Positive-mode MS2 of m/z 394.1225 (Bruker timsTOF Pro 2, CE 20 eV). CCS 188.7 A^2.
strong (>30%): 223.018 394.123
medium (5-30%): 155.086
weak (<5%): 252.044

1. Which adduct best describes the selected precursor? [M+H]+
2. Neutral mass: 393.1147
3. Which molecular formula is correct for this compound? C21H19N3O3S
4. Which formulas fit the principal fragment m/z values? 155.086 C12H11+
5. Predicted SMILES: CS(=O)(=O)c1nc(C(=O)NCCc2cccc3ccccc23)c2ccccn12
